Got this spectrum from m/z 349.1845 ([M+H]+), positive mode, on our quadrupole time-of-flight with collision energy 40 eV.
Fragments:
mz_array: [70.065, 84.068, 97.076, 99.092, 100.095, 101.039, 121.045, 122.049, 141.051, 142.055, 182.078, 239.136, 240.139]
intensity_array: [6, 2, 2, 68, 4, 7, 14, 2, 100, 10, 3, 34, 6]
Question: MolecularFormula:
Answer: C18H22F2N4O
Question: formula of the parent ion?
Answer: C18H23F2N4O+
Question: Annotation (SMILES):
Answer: CC(c1ccc(F)cc1F)N1CCN(Cc2nnc(C3CC3)o2)CC1
